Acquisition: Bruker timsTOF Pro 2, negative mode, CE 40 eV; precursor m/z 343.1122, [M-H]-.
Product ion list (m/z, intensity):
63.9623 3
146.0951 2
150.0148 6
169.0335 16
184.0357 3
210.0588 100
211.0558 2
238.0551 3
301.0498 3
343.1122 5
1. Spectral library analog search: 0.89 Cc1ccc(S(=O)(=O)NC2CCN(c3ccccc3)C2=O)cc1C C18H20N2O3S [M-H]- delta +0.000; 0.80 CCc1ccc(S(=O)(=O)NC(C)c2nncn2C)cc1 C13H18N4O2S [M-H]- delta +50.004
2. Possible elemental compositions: C18H20N2O3S (0.0 ppm), C15H18F2N2O5 (+3.2 ppm), C20H21ClO3 (+4.5 ppm), C17H25ClO3S (-5.3 ppm); 79 CHNOPSFCl formulas within 10 ppm
3. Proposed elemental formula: C18H20N2O3S
4. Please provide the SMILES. CCc1ccccc1S(=O)(=O)NC1CCN(c2ccccc2)C1=O
5. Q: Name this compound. 2-ethyl-N-(2-oxo-1-phenylpyrrolidin-3-yl)benzene-1-sulfonamide
